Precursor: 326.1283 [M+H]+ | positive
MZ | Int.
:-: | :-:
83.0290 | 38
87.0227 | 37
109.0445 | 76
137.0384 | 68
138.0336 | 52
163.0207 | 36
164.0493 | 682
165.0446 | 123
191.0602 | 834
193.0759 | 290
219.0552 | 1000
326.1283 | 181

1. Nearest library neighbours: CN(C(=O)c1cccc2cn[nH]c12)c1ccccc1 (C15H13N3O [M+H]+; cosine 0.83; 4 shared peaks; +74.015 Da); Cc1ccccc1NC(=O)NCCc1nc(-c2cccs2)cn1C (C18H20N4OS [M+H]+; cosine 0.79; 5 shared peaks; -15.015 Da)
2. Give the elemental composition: C21H15N3O
3. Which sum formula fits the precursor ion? C21H16N3O+
4. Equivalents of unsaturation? 16
5. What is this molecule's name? 1-cyano-N-(2-methylphenyl)pyrrolo[2,1-a]isoquinoline-3-carboxamide
6. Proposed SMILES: Cc1ccccc1NC(=O)c1cc(C#N)c2c3ccccc3ccn12
7. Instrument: Orbitrap ID-X, MSn scans merged into one pseudo-MS2
8. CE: stepped or merged NCE 20/30/40/60
